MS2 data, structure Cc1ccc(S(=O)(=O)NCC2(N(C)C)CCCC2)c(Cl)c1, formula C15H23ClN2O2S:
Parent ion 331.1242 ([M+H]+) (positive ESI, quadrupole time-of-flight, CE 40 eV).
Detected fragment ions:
    79.0546[0.09]
    81.0703[0.18]
    96.0816[0.09]
    125.0161[0.97]
    141.0110[0.31]
    153.0224[0.24]
    188.9778[1.00]
    218.0040[0.09]
CCS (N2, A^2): 174.1
